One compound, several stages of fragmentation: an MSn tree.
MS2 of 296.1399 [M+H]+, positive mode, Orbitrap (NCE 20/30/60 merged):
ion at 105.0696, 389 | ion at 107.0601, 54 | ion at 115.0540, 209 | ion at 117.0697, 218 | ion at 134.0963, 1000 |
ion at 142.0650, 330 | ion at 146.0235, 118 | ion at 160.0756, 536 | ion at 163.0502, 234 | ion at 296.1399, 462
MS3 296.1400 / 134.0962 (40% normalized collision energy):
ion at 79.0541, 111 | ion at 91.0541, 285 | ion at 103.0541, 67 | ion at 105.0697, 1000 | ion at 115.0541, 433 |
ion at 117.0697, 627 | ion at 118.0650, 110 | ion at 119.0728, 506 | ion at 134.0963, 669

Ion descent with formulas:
C17H18N3O2+, minus C8H6N2O2 gives C9H12N+
Neutral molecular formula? C17H17N3O2
Can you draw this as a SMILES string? NC(=O)c1ccc(NC(=O)N2CCc3ccccc3C2)cc1
